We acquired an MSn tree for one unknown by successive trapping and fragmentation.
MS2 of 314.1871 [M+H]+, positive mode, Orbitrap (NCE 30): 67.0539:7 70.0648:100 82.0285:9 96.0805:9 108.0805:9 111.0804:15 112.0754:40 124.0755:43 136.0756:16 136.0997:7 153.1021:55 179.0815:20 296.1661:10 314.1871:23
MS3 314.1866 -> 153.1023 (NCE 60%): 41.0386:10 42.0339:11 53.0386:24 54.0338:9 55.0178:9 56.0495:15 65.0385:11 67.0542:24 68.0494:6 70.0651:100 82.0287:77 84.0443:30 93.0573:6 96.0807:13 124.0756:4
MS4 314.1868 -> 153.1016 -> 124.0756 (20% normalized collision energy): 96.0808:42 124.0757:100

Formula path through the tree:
C18H24N3O2+ -(C10H11NO)-> C8H13N2O+ -(CH3N)-> C7H10NO+
Identify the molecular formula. C18H23N3O2
Structure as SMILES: Cc1cc(C)c(NC(=O)N2CCCC2c2cc(C)no2)c(C)c1
